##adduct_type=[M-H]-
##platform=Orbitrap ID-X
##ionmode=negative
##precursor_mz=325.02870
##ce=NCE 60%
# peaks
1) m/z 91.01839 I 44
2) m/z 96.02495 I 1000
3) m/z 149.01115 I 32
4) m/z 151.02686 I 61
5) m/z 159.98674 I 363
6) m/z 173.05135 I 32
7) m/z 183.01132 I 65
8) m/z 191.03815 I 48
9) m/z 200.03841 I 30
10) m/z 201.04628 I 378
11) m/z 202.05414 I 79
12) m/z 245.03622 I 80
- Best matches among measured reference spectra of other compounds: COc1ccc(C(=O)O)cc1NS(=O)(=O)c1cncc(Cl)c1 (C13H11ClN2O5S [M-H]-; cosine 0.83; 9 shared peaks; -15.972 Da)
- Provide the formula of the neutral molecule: C13H11FN2O5S
- Identify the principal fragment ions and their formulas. 151.02686 C7H5NO3-, 149.01115 C7H3NO3-, 96.02495 C5H3FN-, 91.01839 C6H3O-
- Proposed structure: COc1ccc(C(=O)O)cc1NS(=O)(=O)c1cncc(F)c1
